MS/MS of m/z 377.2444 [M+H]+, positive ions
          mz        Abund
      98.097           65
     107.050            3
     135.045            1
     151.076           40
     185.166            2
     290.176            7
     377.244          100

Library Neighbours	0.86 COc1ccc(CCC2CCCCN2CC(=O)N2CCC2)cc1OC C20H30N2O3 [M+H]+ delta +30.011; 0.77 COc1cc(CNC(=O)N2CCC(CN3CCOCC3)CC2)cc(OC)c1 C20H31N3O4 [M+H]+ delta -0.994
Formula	C21H32N2O4
Fragments	290.176 C17H24NO3+; 151.076 C9H11O2+; 107.050 C7H7O+; 98.097 C6H12N+
Neutral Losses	C4H9NO (morpholine) to 290.176
Rdbe	7
Smiles	C(Cc1ccc(OC)c(OC)c1)C(=O)N1CCC(CN2CCOCC2)CC1
Instrument	Bruker timsTOF Pro 2
Collision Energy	stepped 20/40/60 eV
Ccs	182.0
